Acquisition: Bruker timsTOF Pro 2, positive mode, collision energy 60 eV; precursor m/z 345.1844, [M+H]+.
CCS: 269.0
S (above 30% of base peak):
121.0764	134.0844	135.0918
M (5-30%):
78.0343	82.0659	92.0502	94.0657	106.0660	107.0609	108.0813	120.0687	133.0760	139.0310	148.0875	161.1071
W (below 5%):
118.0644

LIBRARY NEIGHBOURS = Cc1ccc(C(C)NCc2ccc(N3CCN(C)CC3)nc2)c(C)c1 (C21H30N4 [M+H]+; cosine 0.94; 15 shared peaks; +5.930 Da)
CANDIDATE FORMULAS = C16H25F5O2 (-1.0 ppm), C19H25ClN4 (+1.0 ppm), C11H26ClFN6O3 (+9.4 ppm), C10H26FN6O4P (+9.9 ppm); 49 CHNOPSFCl formulas within 10 ppm
FORMULA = C19H25ClN4
SMILES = C1CN(C)CCN1c1ccc(CNCc2ccc(C)c(Cl)c2)cn1
